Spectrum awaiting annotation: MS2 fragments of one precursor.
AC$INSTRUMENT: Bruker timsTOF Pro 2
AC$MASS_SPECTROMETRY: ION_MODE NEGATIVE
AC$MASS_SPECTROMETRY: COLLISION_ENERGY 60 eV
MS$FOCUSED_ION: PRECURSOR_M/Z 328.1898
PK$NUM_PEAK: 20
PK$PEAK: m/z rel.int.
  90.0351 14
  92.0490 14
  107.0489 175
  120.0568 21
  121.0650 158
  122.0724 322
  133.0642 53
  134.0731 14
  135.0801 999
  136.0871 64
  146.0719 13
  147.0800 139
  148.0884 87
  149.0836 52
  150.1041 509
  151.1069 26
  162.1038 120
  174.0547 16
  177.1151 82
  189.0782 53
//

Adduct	[M-H]-
Formula	C16H23N7O
Groups	amide; piperidine
Smiles	CCc1nc(C2CCN(C(=O)c3cnc(N(C)C)cn3)CC2)n[nH]1
